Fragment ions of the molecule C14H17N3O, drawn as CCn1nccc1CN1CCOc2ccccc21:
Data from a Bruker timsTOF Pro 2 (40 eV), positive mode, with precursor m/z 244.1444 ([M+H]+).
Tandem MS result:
# Major (> 30 %)
81.045 [C4H5N2+] 120.045 [C7H6NO+] 148.076 [C9H10NO+]
# Moderate (5–30 %)
82.053 [C4H6N2+] 93.033 [C6H5O+] 95.061 [C5H7N2+] 97.076 [C5H9N2+] 109.076 [C6H9N2+]
